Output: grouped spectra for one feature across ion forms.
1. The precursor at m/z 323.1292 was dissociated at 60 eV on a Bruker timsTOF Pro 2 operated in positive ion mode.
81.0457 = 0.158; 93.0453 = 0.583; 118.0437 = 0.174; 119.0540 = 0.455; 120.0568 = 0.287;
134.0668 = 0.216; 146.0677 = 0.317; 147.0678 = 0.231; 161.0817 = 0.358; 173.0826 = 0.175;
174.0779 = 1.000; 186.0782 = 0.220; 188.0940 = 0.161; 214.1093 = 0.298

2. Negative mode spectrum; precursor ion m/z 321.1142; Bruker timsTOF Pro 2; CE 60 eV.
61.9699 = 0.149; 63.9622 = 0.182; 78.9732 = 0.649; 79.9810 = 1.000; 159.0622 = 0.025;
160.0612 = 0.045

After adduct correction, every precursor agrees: 322.1219 from 323.1292 as [M+H]+; 322.1215 from 321.1142 as [M-H]-.
1. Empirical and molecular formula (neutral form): C13H18N6O2S
2. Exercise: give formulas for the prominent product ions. from the [M+H]+ precursor, 214.1093 C11H12N5+; 174.0779 C8H8N5+; 147.0678 C7H7N4+; 120.0568 C6H6N3+; 119.0540 C5H11OS+
3. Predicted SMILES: NS(=O)(=O)CC1CCN(c2cncc(-n3cccn3)n2)CC1
